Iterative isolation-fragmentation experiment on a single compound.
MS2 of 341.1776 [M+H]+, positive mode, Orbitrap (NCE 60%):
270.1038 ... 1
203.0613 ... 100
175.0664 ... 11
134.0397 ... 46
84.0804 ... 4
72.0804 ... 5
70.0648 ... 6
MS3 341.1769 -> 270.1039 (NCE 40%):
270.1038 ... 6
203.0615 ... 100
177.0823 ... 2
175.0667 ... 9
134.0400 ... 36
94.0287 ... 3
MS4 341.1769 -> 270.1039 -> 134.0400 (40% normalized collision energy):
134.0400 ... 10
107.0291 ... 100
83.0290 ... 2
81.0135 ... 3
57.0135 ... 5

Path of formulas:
C19H22FN4O+ -(C4H9N)-> C15H13FN3O+
formula	C19H21FN4O
smiles	Cn1nc(-c2ccc(F)cc2)cc1C(=O)NCC#CCN1CCCC1
